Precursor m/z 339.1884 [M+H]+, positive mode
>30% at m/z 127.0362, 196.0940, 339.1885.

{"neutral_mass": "338.1806", "formula": "C18H24F2N2O2", "name": "1-[(2,6-difluorophenyl)methyl]-N-[(oxan-4-yl)methyl]pyrrolidine-2-carboxamide", "smiles": "C1COCCC1CNC(=O)C1CCCN1Cc1c(F)cccc1F", "instrument": "Bruker timsTOF Pro 2", "collision_energy": "20/40/60 eV combined", "ccs": "176.6"}
